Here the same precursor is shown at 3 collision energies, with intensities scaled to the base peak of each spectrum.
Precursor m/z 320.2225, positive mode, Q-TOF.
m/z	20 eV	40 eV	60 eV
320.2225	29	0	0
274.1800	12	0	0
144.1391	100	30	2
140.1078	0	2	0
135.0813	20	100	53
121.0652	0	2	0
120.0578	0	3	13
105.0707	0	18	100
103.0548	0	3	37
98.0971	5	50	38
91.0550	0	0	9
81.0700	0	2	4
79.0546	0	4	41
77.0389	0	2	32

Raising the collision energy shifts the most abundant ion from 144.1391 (C8H18NO+) to 105.0707 (C8H9+).
How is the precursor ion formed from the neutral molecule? [M+H]+
Which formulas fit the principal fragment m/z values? 274.1800 C17H24NO2+, 144.1391 C8H18NO+, 135.0813 C9H11O+, 120.0578 C8H8O+, 105.0707 C8H9+, 103.0548 C8H7+, 98.0971 C6H12N+, 79.0546 C6H7+
Give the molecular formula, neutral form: C19H29NO3
Suggested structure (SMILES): CCOCC1CCCCN1C(=O)CC(C)c1ccccc1OC
